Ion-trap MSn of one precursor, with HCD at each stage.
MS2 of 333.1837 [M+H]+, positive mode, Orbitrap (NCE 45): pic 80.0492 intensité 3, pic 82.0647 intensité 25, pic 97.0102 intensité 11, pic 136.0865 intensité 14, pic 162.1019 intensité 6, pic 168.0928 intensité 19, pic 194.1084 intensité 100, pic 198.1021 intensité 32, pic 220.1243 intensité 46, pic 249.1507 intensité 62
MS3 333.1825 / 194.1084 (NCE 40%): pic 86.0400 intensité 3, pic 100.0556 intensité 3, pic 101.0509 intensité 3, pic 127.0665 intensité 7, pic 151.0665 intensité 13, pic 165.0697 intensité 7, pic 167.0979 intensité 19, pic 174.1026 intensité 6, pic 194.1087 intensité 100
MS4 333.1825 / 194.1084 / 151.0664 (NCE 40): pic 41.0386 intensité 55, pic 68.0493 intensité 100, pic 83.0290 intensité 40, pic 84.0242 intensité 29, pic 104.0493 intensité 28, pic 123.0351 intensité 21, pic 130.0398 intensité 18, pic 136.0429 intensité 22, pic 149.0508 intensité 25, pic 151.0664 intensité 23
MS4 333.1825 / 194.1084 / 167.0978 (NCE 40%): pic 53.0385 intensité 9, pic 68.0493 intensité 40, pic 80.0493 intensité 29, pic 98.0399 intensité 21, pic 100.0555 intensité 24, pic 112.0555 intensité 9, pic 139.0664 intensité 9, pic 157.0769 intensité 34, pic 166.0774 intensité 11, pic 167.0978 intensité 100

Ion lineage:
C16H22FN6O+, minus C6H9N3O gives C10H13FN3+, minus C2H5N gives C8H8FN2+
C16H22FN6O+, minus C6H9N3O gives C10H13FN3+, minus CHN gives C9H12FN2+
Composition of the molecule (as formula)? C16H21FN6O
Which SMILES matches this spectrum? Cc1nnc(CN2CCN(c3nc(C4CC4)nc(C)c3F)CC2)o1
